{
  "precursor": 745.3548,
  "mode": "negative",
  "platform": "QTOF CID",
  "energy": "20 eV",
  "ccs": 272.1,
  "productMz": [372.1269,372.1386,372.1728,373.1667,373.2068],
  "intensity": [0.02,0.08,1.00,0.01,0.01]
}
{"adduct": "[2M-H]-", "neutral_mass": "373.1802", "formula": "C20H24FN3O3"}
